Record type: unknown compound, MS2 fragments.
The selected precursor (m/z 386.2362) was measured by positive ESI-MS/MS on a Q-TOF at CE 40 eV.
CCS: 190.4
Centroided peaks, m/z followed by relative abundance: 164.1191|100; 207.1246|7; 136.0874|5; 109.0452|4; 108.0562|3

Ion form [M+H]+; neutral M computed as 386.2362 - 1.0073 = 385.2289.
Mass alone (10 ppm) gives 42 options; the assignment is C21H28FN5O, error +2.9 ppm, RDBE 10.
MS2 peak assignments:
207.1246 C10H15N4O+, loss of C11H14FN
136.0874 C7H10N3+, loss of C14H19FN2O
109.0452 C7H6F+, loss of C14H23N5O; fluorobenzyl
Matched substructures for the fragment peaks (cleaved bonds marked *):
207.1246 *C(=O)NC1CCCN(c2cnn(C)c2)C1
109.0452 *Cc1cccc(F)c1
Identified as Cn1cc(N2CCCC(NC(=O)NC3(Cc4cccc(F)c4)CCC3)C2)cn1 (molecular formula C21H28FN5O).
